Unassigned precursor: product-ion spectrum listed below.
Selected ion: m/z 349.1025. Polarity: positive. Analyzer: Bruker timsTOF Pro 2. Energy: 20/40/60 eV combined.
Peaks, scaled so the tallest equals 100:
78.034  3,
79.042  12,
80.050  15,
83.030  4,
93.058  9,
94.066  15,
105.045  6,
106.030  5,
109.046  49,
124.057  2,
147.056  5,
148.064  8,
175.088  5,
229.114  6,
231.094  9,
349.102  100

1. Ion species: [M+H]+
2. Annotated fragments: 231.094 C13H12FN2O+; 229.114 C14H14FN2+; 109.046 C7H6F+; 80.050 C5H6N+; 79.042 C5H5N+
3. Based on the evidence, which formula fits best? C17H17FN2O3S
4. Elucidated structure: C(c1ccccc1F)N(C(=O)c1ccncc1)C1CCS(=O)(=O)C1
5. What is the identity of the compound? N-(1,1-dioxo-1lambda6-thiolan-3-yl)-N-[(2-fluorophenyl)methyl]pyridine-4-carboxamide
